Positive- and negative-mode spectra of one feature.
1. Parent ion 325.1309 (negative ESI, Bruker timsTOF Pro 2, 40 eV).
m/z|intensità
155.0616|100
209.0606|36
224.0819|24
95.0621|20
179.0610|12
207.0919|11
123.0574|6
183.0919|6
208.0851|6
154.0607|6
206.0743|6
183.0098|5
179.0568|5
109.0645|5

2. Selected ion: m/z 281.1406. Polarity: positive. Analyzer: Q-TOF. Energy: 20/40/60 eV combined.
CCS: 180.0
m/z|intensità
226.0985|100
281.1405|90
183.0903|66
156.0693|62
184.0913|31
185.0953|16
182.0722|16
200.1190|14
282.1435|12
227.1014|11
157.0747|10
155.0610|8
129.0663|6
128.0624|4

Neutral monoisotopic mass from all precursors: 280.1327 from 325.1309 as [M+HCOO]-, 280.1333 from 281.1406 as [M+H]+.
Elemental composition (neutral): C16H16N4O
Determine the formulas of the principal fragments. from the [M+H]+ precursor, 226.0985 C13H12N3O+; 200.1190 C12H14N3+; 182.0722 C11H8N3+; 156.0693 C10H8N2+; 155.0610 C10H7N2+
Proposed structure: C#CCNC(=O)NC(C)c1ccc(-c2cncnc2)cc1
Identity: 3-(prop-2-yn-1-yl)-1-{1-[4-(pyrimidin-5-yl)phenyl]ethyl}urea
